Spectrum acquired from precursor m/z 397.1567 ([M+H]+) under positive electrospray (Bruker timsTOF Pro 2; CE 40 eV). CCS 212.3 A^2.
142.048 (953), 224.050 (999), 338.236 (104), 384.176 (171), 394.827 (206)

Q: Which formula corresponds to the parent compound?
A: C19H22F2N2O5
Q: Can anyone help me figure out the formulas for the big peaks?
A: 142.048 C7H6F2N+
Q: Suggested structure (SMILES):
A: O=C(O)CCN(C(=O)C1CC(=O)N(c2cc(F)cc(F)c2)C1)C1CCOCC1
